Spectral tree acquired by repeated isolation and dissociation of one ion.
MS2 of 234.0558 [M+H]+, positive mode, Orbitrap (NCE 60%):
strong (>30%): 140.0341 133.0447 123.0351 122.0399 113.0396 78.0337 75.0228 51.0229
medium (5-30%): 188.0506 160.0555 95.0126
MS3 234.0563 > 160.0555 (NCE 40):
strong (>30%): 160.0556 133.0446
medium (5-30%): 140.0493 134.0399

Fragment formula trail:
C12H9FNO3+ -(C2H2O3)-> C10H7FN+
FORMULA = C12H8FNO3
SMILES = O=C(O)c1ccc(=O)n(-c2ccc(F)cc2)c1
